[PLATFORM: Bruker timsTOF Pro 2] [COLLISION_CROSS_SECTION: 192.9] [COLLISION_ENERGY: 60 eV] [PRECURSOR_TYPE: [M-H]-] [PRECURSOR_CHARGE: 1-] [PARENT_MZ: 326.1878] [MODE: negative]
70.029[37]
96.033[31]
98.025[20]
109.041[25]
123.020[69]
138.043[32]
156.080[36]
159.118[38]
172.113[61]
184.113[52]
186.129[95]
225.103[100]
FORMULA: C19H25N3O2
SMILES: Cc1noc(C)c1NC(=O)N1CCc2ccc(C(C)(C)C)cc2C1
